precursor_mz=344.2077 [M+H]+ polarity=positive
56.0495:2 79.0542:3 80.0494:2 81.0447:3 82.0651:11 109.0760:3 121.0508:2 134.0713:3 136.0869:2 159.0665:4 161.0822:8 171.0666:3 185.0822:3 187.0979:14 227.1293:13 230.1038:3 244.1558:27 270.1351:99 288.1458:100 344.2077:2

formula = C18H25N5O2
fragments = 288.1458 C14H18N5O2+, 270.1351 C14H16N5O+, 244.1558 C13H18N5+, 227.1293 C13H15N4+, 187.0979 C10H11N4+
name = tert-butyl 4-{6-cyclopropyl-[1,2,4]triazolo[4,3-b]pyridazin-3-yl}piperidine-1-carboxylate
smiles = CC(C)(C)OC(=O)N1CCC(c2nnc3ccc(C4CC4)nn23)CC1
instrument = Orbitrap ID-X, MSn scans merged into one pseudo-MS2
collision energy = stepped or merged NCE 15/20/40/60
